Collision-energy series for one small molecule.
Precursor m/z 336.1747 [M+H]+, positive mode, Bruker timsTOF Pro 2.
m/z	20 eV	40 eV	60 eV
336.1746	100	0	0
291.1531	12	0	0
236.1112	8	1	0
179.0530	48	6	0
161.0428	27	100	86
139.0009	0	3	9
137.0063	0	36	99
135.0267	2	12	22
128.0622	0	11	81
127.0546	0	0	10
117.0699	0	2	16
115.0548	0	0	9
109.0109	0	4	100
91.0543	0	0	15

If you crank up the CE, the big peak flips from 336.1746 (C17H26N3O2S+) to 109.0109 (C6H5S+).
{"fragments": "291.1531 C16H23N2OS+, 179.0530 C10H11OS+, 161.0428 C10H9S+, 137.0063 C7H5OS+, 135.0267 C8H7S+, 109.0109 C6H5S+", "formula": "C17H25N3O2S", "smiles": "O=C(c1ccccc1SC(C)C)N1CCCN(CC(N)=O)CC1"}
